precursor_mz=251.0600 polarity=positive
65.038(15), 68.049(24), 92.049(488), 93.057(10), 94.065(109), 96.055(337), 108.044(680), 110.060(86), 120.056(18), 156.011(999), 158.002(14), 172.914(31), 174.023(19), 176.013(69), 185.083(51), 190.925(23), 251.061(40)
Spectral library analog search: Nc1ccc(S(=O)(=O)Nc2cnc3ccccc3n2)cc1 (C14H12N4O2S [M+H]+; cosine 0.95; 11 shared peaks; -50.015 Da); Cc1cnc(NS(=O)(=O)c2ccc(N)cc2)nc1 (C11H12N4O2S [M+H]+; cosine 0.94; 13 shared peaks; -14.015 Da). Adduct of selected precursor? [M+H]+. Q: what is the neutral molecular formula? C10H10N4O2S. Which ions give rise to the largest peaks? 156.011 C6H6NO2S+, 96.055 C4H6N3+, 92.049 C6H6N+. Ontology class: Benzenoids > Benzene and substituted derivatives > Benzenesulfonamides. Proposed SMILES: Nc1ccc(S(=O)(=O)Nc2ncccn2)cc1. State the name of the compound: sulfadiazine. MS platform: Orbitrap ID-X. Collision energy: NCE 30.
